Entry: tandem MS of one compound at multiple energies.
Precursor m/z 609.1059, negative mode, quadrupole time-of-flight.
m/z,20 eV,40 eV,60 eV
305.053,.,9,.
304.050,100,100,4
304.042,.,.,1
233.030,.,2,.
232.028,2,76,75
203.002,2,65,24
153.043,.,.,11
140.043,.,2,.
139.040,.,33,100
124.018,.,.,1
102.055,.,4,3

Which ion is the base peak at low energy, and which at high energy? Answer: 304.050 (C11H14NO7S-) and 139.040 (C7H7O3-), respectively.
{"adduct": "[2M-H]-", "fragments": "304.050 C11H14NO7S-, 232.028 C8H10NO5S-, 203.002 C7H7O5S-, 139.040 C7H7O3-", "formula": "C11H15NO7S", "smiles": "COC(=O)c1cc(S(=O)(=O)N(C)C(C)C(=O)O)oc1C"}
